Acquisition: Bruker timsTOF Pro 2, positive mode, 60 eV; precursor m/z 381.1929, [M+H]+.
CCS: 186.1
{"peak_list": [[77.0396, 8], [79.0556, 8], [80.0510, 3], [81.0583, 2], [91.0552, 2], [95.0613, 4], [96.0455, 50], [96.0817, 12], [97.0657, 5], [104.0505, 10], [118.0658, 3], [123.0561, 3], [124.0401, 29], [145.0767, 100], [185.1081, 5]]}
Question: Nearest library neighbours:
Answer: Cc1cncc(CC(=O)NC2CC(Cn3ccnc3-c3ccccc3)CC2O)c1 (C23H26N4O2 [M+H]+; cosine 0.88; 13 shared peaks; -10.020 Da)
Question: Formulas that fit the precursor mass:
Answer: C21H24N4O3 (+2.1 ppm), C13H29ClN8OS (-4.6 ppm), C15H28F4O6 (+9.0 ppm), C20H29ClF4 (-9.9 ppm); 69 CHNOPSFCl formulas within 10 ppm
Question: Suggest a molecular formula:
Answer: C21H24N4O3
Question: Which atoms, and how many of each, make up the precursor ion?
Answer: C21H25N4O3+
Question: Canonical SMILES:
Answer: O=C(CCc1ccon1)NC1CC(Cn2ccnc2-c2ccccc2)CC1O
